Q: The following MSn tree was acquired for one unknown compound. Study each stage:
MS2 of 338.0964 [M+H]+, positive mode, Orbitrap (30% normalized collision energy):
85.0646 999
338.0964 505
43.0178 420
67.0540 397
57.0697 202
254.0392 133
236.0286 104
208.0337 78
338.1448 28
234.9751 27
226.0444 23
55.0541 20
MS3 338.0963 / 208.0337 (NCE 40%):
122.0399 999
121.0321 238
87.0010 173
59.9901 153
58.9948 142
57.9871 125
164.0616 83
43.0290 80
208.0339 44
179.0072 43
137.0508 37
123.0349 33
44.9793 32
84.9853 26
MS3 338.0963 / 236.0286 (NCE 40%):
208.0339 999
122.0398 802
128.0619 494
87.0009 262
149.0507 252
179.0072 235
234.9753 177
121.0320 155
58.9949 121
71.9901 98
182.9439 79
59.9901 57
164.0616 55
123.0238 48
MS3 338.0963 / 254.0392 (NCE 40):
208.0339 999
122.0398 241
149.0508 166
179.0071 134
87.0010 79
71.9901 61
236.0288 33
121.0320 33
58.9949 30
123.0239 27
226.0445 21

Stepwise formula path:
C15H17FN3O3S+, minus C6H10O3 gives C9H7FN3S+
C15H17FN3O3S+, minus C5H10O2 gives C10H7FN3OS+
C15H17FN3O3S+, minus C5H8O gives C10H9FN3O2S+
1. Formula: C15H16FN3O3S
2. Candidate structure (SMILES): O=C(O)CSc1nnc(-c2ccc(F)cc2)n1CC1CCCO1
